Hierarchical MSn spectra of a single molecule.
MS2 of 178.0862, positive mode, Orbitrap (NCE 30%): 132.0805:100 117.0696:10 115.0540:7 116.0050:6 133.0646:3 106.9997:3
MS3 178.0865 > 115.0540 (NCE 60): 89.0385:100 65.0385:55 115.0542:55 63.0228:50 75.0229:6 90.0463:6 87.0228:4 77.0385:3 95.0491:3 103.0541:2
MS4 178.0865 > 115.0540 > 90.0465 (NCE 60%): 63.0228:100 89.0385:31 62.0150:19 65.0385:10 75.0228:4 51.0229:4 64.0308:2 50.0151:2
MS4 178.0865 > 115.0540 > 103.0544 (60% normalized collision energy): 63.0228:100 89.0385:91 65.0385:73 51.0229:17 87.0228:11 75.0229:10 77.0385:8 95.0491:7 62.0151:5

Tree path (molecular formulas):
C10H12NO2+ -(CH5NO2)-> C9H7+ -(C2H)-> C7H6+
C10H12NO2+ -(CH5NO2)-> C9H7+ -(C)-> C8H7+
adduct	[M+H]+
formula	C10H11NO2
class	Organic acids and derivatives > Carboxylic acids and derivatives
smiles	NC1(C(=O)O)Cc2ccccc2C1
